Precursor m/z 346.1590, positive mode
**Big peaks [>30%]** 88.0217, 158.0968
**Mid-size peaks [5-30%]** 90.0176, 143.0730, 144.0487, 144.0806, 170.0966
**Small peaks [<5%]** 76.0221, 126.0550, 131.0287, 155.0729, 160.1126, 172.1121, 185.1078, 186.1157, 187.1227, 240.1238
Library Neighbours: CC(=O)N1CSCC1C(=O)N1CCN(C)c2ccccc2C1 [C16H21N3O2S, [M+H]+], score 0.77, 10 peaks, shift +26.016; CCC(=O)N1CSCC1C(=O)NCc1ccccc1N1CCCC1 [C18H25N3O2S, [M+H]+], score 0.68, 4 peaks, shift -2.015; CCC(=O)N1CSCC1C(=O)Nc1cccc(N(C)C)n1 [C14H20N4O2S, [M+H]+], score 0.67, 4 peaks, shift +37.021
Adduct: [M+H]+
Candidate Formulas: C18H23N3O2S (+1.8 ppm), C15H22ClF2N5 (-4.2 ppm), C11H26ClFN5O2P (+6.0 ppm), C16H22F3N3S (+8.9 ppm), C14H27Cl2F2N3 (-9.5 ppm); 57 CHNOPSFCl formulas within 10 ppm
Formula: C18H23N3O2S
Rdbe: 9
Smiles: CCC(=O)N1CSCC1C(=O)NCCc1c[nH]c2cc(C)ccc12
Name: N-[2-(6-methyl-1H-indol-3-yl)ethyl]-3-propanoyl-1,3-thiazolidine-4-carboxamide
Instrument: Bruker timsTOF Pro 2
Collision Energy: 40 eV
Ccs: 176.2
